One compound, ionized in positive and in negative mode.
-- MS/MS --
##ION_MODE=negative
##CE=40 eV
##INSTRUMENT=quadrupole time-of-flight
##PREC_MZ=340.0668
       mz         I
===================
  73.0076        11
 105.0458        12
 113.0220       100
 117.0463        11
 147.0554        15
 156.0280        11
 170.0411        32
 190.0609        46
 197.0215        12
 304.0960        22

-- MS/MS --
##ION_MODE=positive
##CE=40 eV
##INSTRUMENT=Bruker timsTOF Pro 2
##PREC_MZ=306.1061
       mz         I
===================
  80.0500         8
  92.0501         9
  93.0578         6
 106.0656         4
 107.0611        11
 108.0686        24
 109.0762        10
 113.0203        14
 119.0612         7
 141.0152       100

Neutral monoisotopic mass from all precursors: 305.0974 from 340.0668 as [M+Cl]-, 305.0988 from 306.1061 as [M+H]+.
Question: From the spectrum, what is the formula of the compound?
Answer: C15H13F2N3O2
Question: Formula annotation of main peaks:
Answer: from the [M+H]+ precursor, 141.0152 C7H3F2O+, 113.0203 C6H3F2+, 109.0762 C6H9N2+, 108.0686 C6H8N2+, 80.0500 C5H6N+
Question: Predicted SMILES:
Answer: O=C(CNC(=O)c1cc(F)cc(F)c1)NCc1ccncc1
